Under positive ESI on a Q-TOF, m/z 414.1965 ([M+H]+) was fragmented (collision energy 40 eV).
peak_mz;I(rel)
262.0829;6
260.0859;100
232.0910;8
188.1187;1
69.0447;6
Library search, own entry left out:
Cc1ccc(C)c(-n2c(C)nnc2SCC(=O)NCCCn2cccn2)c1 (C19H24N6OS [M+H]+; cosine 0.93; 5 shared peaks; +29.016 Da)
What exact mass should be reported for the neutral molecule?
413.1885
Candidate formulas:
C21H27N5O2S (+1.6 ppm), C19H34Cl2FNO3 (-1.8 ppm), C13H31N7O4S2 (+3.2 ppm), C22H28N3O3P (+5.8 ppm), C17H30ClF6NO (-6.7 ppm); 96 CHNOPSFCl formulas within 10 ppm
Formula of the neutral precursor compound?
C21H27N5O2S
Predicted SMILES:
Cc1ccc(C)c(-n2c(C)nnc2SCC(=O)N2CCN(C(=O)C3CC3)CC2)c1
